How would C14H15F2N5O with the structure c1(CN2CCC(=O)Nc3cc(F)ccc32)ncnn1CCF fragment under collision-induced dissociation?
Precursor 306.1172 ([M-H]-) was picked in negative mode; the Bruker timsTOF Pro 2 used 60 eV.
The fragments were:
135.037 (999, C7H4FN2-), 149.052 (122, C8H6FN2-), 150.024 (151), 151.031 (32, C7H4FN2O-), 161.051 (30, C9H6FN2-), 177.047 (151, C9H6FN2O-)
CCS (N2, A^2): 162.9
